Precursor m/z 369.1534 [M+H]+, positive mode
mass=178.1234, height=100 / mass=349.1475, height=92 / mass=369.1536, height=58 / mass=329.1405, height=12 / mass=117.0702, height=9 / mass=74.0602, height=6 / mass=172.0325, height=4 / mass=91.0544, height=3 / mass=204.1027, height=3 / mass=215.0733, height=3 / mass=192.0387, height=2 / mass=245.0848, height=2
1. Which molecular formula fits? C17H19F3N4O2
2. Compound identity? 2-benzyl-N-[1-methyl-3-(trifluoromethyl)-1H-pyrazol-4-yl]morpholine-4-carboxamide
3. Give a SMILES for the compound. Cn1cc(NC(=O)N2CCOC(Cc3ccccc3)C2)c(C(F)(F)F)n1
4. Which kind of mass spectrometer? Bruker timsTOF Pro 2
5. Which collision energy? 20 eV
6. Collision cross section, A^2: 180.5
